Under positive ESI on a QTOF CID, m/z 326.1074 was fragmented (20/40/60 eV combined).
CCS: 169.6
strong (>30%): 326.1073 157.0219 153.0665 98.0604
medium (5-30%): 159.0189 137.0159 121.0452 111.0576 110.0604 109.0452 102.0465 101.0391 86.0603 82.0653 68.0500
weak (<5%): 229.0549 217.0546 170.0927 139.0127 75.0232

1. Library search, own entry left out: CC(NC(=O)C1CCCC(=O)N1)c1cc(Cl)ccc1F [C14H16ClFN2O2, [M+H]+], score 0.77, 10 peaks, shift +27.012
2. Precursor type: [M+H]+
3. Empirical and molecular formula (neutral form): C15H17ClFN3O2
4. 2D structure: Cc1noc(C)c1CNC(=O)NC(C)c1ccc(F)c(Cl)c1
